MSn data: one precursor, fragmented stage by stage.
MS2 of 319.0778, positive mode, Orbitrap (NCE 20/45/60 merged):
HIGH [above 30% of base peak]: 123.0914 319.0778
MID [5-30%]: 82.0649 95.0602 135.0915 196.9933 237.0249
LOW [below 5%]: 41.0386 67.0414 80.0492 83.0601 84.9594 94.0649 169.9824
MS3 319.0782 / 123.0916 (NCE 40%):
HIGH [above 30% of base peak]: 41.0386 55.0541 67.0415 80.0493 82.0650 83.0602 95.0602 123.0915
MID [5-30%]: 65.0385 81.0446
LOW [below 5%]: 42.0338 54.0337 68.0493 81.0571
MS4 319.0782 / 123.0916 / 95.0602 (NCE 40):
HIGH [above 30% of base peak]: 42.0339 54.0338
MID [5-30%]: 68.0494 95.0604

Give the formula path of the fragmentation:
C15H16ClN4S+, minus C8H5ClN2S gives C7H11N2+, minus C2H4 gives C5H7N2+
ADDUCT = [M+H]+
FORMULA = C15H15ClN4S
SMILES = Cc1nccn1CC1CN(c2nc3ccc(Cl)cc3s2)C1
